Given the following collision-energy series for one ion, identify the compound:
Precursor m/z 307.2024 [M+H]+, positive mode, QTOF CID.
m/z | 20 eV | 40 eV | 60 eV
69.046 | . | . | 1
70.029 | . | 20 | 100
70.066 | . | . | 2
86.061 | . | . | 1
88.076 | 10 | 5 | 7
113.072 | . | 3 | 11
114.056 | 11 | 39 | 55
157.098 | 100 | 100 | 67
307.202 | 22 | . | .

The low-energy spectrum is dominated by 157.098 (C7H13N2O2+), the high-energy spectrum by 70.029 (C3H4NO+).
FRAGMENTS: 157.098 C7H13N2O2+; 114.056 C5H8NO2+; 113.072 C5H9N2O+; 70.029 C3H4NO+
FORMULA: C17H26N2O3
SMILES: CC(C)(C)c1cccc(OCCNC(=O)N2CCOCC2)c1
